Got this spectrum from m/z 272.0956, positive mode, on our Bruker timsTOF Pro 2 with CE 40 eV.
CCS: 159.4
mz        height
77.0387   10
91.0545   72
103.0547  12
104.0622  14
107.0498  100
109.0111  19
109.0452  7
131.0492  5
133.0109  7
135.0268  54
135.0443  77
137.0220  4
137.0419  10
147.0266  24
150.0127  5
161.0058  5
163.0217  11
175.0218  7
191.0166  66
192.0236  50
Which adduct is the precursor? [M+H]+. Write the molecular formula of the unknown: C12H17NO4S. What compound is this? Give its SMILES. CC(C)c1ccc(C(=O)O)cc1S(=O)(=O)N(C)C. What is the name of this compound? 3-(dimethylsulfamoyl)-4-(propan-2-yl)benzoic acid.
